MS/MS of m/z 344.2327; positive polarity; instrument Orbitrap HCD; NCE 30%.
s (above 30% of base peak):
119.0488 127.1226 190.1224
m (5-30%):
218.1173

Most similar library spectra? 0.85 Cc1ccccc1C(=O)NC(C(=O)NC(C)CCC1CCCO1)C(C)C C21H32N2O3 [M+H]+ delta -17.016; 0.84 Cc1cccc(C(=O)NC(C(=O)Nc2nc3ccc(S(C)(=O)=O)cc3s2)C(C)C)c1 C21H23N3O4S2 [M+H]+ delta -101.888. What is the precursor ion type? [M+H]+. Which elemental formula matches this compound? C20H29N3O2. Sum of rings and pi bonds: 8. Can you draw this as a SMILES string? Cc1ccc(C(=O)NC(C(=O)N2CCN3CCCC3C2)C(C)C)cc1.
